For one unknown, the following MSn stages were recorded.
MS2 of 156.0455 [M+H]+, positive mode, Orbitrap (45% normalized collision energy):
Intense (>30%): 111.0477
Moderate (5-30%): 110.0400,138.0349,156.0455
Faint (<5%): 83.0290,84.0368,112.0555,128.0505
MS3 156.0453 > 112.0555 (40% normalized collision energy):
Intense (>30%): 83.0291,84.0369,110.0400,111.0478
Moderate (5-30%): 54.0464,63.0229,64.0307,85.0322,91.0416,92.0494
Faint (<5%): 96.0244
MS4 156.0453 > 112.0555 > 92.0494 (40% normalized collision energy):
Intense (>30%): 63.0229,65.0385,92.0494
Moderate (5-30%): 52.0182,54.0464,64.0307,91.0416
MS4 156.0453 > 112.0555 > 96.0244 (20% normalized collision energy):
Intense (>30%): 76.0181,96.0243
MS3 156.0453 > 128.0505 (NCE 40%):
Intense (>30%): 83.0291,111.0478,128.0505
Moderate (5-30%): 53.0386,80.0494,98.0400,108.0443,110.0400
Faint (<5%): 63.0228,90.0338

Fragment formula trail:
C7H7FNO2+ -(CO2)-> C6H7FN+ -(FH)-> C6H6N+
C7H7FNO2+ -(CO2)-> C6H7FN+ -(CH4)-> C5H3FN+
C7H7FNO2+ -(CO)-> C6H7FNO+
- Formula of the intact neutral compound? C7H6FNO2
- Deduced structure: O=C(O)Cc1cncc(F)c1
